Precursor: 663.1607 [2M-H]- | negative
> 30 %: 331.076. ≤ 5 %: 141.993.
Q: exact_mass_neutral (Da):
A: 332.0831
Q: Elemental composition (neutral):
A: C16H16N2O4S
Q: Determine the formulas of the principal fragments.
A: 331.076 C16H15N2O4S-
Q: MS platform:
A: Bruker timsTOF Pro 2
Q: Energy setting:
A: 20 eV
Q: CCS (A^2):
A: 240.2
